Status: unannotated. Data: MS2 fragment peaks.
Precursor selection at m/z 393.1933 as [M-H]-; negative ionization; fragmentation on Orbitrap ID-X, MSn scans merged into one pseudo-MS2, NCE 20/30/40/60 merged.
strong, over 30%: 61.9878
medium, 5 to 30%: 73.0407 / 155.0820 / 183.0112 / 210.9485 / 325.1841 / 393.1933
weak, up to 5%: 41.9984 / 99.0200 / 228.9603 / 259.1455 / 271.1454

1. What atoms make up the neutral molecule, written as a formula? C22H26N4O3
2. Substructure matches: amide; benzene ring; pyridine; piperidine
3. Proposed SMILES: O=C(CNC(=O)C1CCCN(C(=O)c2ccncc2)C1)NCCc1ccccc1
